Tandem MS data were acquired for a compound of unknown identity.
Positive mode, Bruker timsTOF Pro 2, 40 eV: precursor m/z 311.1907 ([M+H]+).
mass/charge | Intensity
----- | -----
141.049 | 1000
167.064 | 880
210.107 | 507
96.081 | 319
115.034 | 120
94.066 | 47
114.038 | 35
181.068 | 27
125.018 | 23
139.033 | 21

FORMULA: C15H26N4OS
NAME: N,N-diethyl-2-[4-(4-methyl-1,3-thiazol-2-yl)piperazin-1-yl]propanamide
SMILES: n1c(C)csc1N1CCN(C(C)C(=O)N(CC)CC)CC1
